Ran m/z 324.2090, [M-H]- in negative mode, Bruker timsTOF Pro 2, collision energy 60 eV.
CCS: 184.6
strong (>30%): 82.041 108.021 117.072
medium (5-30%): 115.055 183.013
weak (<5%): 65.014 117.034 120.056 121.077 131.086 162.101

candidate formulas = C18H32NO2P (-2.4 ppm), C20H27N3O (+2.7 ppm), C10H25F2N9O (+3.9 ppm), C14H29F2N3O3 (-4.4 ppm), C16H33ClFNO2 (-6.5 ppm); 16 CHNOPSFCl formulas within 10 ppm
formula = C20H27N3O
precursor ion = C20H26N3O-
fragments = 117.072 C9H9-; 108.021 C4H2N3O-; 82.041 C3H4N3-
smiles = CC(C)C(C(=O)Nc1ccn(C2CCCCC2)n1)c1ccccc1
